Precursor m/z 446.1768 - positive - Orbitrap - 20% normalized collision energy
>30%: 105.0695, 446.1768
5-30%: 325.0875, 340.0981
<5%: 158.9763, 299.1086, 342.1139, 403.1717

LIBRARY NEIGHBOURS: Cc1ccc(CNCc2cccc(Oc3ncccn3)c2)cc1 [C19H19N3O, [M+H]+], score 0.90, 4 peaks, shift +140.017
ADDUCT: [M+H]+
NEUTRAL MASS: 445.1688
FORMULA: C24H29Cl2N3O
CLASS: Organoheterocyclic compounds > Azaspirodecane derivatives
SMILES: Cc1ccc(CNC(=O)N2CCCC3(CCN(Cc4ccc(Cl)c(Cl)c4)C3)C2)cc1
